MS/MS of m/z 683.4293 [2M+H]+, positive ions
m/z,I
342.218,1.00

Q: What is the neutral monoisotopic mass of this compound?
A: 341.2103
Q: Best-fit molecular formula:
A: C20H27N3O2
Q: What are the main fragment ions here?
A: 342.218 C20H28N3O2+
Q: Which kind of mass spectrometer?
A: Bruker timsTOF Pro 2
Q: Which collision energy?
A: 20 eV
Q: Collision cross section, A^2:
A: 276.3
